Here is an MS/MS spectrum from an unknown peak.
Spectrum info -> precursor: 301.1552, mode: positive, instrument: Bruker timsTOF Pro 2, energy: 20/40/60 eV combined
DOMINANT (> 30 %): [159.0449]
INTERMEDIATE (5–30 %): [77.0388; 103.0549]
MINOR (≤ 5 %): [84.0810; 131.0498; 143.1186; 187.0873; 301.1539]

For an [M+H]+ ion, the uncharged species has mass 301.1552 - 1.0073 = 300.1479 Da.
Candidates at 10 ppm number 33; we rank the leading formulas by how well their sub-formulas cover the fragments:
C17H20N2O3 +1.8 ppm, 100%
C8H22FN6O3P +1.4 ppm, 81%
C8H25N6O2PS -6.0 ppm, 81%
Assigned: C17H20N2O3; ppm error +1.8; rings + double bonds 9.
Given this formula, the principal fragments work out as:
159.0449 C10H7O2+, loss of C7H14N2O
131.0498 C9H7O+, loss of C8H14N2O2
103.0549 C8H7+, loss of C9H14N2O3
77.0388 C6H5+, loss of C11H16N2O3; phenyl
We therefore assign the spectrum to Cc1oc2ccccc2c1C(=O)N(C)C1CCCCNC1=O, a compound of formula C17H20N2O3.
